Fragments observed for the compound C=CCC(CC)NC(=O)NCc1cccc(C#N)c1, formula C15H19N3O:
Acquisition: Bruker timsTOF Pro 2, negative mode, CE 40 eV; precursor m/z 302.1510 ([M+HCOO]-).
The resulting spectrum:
LARGE: 102.0344 [C7H4N-]. MEDIUM: 104.0499 [C7H6N-],131.0604 [C8H7N2-],174.0682 [C9H8N3O-]. SMALL: 157.0402 [C9H5N2O-].
Collision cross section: 175.7
